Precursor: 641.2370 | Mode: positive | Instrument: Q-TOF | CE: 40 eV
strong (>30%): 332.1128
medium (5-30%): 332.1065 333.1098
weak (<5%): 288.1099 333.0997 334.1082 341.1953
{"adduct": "[2M+Na]+", "formula": "C16H15N5O2", "fragments": "332.1128 C16H15N5NaO2+", "smiles": "Cc1onc(-c2ccccc2)c1C(=O)Nc1nncn1C1CC1", "name": "N-(4-cyclopropyl-4H-1,2,4-triazol-3-yl)-5-methyl-3-phenyl-1,2-oxazole-4-carboxamide"}
